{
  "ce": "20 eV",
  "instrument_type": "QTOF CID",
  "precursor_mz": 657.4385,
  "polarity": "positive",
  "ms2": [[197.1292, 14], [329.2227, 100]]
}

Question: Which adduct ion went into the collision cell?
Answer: [2M+H]+
Question: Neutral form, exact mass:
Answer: 328.2151
Question: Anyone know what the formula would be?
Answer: C20H28N2O2
Question: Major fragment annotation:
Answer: 329.2227 C20H29N2O2+, 197.1292 C10H17N2O2+
Question: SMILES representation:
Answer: O1CCC2(CCN(C(=O)NC(C)C3CC3c3cccc(C)c3)C2)C1
